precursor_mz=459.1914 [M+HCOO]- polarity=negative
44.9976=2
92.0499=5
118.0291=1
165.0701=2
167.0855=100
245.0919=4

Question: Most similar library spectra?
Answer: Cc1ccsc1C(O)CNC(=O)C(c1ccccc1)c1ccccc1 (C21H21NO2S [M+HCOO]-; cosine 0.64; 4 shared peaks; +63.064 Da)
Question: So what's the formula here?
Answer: C26H26N2O3
Question: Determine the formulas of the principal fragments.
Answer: 245.0919 C13H13N2O3-; 167.0855 C13H11-; 92.0499 C6H6N-
Question: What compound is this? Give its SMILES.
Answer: O=C(NCC1CCCO1)c1cccc(NC(=O)C(c2ccccc2)c2ccccc2)c1
Question: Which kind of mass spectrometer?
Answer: Orbitrap ID-X
Question: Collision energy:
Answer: 60% (normalized)
